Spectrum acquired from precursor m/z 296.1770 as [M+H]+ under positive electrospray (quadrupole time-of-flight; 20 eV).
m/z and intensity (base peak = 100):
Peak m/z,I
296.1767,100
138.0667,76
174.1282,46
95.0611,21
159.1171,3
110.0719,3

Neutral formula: C18H21N3O. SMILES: Cc1nccc(C(=O)NC2CCc3ccc(C(C)C)cc32)n1.
